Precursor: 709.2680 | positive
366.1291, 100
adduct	[2M+Na]+
formula	C17H20F3NO3
precursor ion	C34H40F6N2NaO6+
instrument	Bruker timsTOF Pro 2
collision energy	40 eV
ccs	241.6
